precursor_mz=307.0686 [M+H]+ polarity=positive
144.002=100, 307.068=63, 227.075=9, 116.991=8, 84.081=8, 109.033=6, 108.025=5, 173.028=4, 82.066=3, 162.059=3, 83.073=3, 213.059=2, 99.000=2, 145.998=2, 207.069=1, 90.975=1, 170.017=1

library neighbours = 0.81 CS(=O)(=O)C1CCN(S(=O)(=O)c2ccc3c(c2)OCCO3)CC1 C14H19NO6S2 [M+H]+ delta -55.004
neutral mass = 306.0605
formula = C12H16ClFN2O2S
fragments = 227.075 C11H13ClFN2+, 173.028 C7H7ClFN2+, 144.002 C6H4ClFN+, 109.033 C3H9O2S+, 108.025 C6H3FN+, 84.081 C5H10N+, 82.066 C5H8N+
diagnostic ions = 84.081 = tetrahydropyridinium (piperidine type)
smiles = CS(=O)(=O)C1CCCN(Cc2c(Cl)ccnc2F)C1
instrument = Bruker timsTOF Pro 2
collision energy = 20/40/60 eV combined
ccs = 164.3
